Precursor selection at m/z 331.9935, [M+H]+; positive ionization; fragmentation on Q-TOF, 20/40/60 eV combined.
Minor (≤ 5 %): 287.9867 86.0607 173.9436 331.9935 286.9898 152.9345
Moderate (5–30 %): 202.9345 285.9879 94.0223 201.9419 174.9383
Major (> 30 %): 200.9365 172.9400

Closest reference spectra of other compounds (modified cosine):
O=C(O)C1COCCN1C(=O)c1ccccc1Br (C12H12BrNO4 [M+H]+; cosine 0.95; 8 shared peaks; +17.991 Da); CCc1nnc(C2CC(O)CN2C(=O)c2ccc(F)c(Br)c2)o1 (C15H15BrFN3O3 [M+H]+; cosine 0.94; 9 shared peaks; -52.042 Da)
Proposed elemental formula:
C12H11BrFNO4
Parent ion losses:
CH2O2 (formic acid (or H2O + CO)) to 285.9879
Connectivity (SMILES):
O=C(O)C1COCCN1C(=O)c1cc(F)ccc1Br
What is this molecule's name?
4-(2-bromo-5-fluorobenzoyl)morpholine-3-carboxylic acid
